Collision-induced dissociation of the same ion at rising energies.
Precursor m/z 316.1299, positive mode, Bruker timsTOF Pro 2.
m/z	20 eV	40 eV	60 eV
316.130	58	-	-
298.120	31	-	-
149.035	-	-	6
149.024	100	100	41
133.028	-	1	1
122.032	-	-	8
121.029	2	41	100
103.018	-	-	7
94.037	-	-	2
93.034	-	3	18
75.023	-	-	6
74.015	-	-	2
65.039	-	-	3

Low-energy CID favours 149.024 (C8H5O3+), whereas high-energy CID favours 121.029 (C7H5O2+).
1. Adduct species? [M+H]+
2. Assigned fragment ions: 298.120 C16H16N3O3+, 149.024 C8H5O3+, 121.029 C7H5O2+, 93.034 C6H5O+
3. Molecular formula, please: C16H17N3O4
4. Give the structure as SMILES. C1CC(c2nc(C)no2)CCN1C(=O)c1cccc(C(=O)O)c1
